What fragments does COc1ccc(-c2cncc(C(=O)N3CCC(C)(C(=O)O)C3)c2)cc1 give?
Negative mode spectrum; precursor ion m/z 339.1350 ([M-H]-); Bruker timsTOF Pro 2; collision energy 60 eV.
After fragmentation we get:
m/z	intensidad
117.0339	2
141.0339	49
142.0413	86
168.0448	22
169.0527	100
184.0738	7
Ion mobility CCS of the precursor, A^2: 201.7
